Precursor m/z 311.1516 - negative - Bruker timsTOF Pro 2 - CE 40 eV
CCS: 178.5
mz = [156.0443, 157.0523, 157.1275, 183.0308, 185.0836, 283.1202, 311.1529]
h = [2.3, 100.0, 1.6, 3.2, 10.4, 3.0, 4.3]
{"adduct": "[M-H]-", "formula": "C17H20N4O2", "smiles": "CCn1c(NC(=O)C2CCCOC2C)nc2cc(C#N)ccc21"}
